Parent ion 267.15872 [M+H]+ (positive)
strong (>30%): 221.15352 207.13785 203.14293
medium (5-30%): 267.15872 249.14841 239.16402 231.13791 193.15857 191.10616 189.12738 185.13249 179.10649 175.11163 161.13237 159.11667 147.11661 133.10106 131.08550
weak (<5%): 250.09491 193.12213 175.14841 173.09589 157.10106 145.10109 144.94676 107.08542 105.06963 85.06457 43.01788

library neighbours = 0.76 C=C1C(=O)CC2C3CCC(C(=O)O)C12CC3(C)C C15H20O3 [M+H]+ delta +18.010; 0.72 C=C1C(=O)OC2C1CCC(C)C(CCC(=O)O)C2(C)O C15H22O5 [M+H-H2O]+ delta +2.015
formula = C15H22O4
fragments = 239.16402 C14H23O3+, 221.15352 C14H21O2+, 207.13785 C13H19O2+, 203.14293 C14H19O+, 193.15857 C13H21O+
neutral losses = CO (carbon monoxide) to 239.16402; CH2O2 (formic acid (or H2O + CO)) to 221.15352
rdbe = 5
np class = Terpenoids / Sesquiterpenoids / Arteminisin
smiles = CC1C(=O)OC2OC3(C)CCC4C(C)CCC1C24O3
name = Deoxyartemisinin
reported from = Artemisia annua, Artemisia carvifolia, Artemisia apiacea
instrument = Orbitrap ID-X
collision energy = 20% (normalized)
